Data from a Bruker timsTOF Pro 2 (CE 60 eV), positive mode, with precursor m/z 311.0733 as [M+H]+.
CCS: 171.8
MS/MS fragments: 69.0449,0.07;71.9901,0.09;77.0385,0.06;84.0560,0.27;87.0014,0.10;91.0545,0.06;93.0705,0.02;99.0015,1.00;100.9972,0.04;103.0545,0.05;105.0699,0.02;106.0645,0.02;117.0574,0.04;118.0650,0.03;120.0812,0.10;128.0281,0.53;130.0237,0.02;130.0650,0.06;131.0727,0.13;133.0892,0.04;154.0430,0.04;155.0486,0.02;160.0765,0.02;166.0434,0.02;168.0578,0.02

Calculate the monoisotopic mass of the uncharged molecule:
310.0655
Write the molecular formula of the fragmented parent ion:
C13H16ClN4OS+
Note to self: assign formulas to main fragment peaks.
131.0727 C9H9N+, 128.0281 C4H6N3S+, 120.0812 C8H10N+, 99.0015 C3H3N2S+, 84.0560 C3H6N3+
Which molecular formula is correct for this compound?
C13H15ClN4OS
Which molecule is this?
N-(2-chloro-4,6-dimethylphenyl)-2-[(5-methyl-4H-1,2,4-triazol-3-yl)sulfanyl]acetamide
What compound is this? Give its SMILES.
Cc1cc(C)c(NC(=O)CSc2nnc(C)[nH]2)c(Cl)c1
